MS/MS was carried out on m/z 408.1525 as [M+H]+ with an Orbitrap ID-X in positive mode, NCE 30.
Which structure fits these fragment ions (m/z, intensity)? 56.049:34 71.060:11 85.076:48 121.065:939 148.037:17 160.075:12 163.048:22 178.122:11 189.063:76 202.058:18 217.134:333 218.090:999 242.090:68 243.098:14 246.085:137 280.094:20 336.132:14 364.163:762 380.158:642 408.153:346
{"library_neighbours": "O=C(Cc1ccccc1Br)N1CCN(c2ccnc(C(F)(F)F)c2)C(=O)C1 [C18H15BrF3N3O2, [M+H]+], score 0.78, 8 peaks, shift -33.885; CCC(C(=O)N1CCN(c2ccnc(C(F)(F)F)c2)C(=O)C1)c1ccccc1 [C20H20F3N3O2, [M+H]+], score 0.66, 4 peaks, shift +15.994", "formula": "C20H20F3N3O3", "precursor_ion": "C20H21F3N3O3+", "fragments": "380.158 C19H21F3N3O2+, 364.163 C19H21F3N3O+, 218.090 C9H11F3N3+, 217.134 C13H17N2O+, 121.065 C8H9O+", "diagnostic_ions": "121.065 = methoxybenzyl", "smiles": "COc1ccc(CCC(=O)N2CCN(c3ccnc(C(F)(F)F)c3)C(=O)C2)cc1"}
